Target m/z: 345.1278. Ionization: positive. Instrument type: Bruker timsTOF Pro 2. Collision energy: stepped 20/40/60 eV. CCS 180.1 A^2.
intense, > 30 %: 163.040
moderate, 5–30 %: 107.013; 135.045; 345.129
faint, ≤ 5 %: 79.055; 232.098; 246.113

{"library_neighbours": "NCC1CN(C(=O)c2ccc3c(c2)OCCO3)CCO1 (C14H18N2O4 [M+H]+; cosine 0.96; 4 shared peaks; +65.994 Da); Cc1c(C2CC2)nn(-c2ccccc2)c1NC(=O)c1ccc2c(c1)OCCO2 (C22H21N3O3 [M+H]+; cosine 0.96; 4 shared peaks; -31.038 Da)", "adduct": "[M+H]+", "formula": "C18H20N2O3S", "precursor_ion": "C18H21N2O3S+", "fragments": "163.040 C9H7O3+; 135.045 C8H7O2+; 107.013 C6H3O2+", "name": "1-(2,3-dihydro-1,4-benzodioxine-6-carbonyl)-2-(4-methyl-1,3-thiazol-2-yl)piperidine", "smiles": "Cc1csc(C2CCCCN2C(=O)c2ccc3c(c2)OCCO3)n1"}
